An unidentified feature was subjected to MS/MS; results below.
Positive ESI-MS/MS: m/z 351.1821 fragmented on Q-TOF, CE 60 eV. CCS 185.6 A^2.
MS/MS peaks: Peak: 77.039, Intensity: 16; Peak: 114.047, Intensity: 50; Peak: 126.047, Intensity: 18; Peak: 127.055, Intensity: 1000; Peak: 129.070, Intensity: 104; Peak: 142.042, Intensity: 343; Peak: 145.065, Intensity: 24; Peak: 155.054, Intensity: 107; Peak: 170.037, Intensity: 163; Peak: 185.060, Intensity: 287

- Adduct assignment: [M+H]+
- Give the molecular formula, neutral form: C20H22N4O2
- Annotation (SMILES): COc1cc2ccccc2cc1C(=O)N1CCCC(c2nncn2C)C1
